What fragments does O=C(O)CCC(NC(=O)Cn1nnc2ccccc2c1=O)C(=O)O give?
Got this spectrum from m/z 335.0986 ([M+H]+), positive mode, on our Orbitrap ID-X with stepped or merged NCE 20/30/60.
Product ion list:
56.0492[8] = C3H6N+
68.0491[11] = C4H6N+
84.0440[100] = C4H6NO+
85.0280[5] = C4H5O2+
95.0488[8]
102.0545[6] = C4H8NO2+
104.0490[7]
105.0331[8]
120.0439[16]
121.0279[54]
132.0440[37]
149.0704[5]
150.0545[20]
160.0388[10]
170.0444[29] = C7H8NO4+
177.0655[19]
178.0496[4]
215.0810[9]
243.0760[6]
261.0863[6]
